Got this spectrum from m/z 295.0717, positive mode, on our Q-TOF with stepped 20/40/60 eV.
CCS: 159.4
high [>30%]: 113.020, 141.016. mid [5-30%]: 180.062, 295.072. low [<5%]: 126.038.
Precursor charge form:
[M+H]+
Which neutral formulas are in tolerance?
C10H15ClF4O3 (-0.5 ppm), C8H11F5N2O4 (+1.8 ppm), C14H12F2N2OS (+2.0 ppm), C13H11FN2O5 (-2.6 ppm); 56 CHNOPSFCl formulas within 10 ppm
Q: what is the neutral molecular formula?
C14H12F2N2OS
Give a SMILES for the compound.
Cc1csc(N(C(=O)c2cc(F)ccc2F)C2CC2)n1
